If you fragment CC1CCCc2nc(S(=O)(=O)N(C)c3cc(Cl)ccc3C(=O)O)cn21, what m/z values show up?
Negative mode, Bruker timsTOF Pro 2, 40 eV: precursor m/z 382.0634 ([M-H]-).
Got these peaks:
80.037:5 134.084:25 135.093:78[C8H11N2-] 150.080:17 179.036:17 198.046:8 199.054:100[C8H11N2O2S-] 203.037:6 219.058:5 245.085:7 274.111:51 338.073:14[C15H17ClN3O2S-]
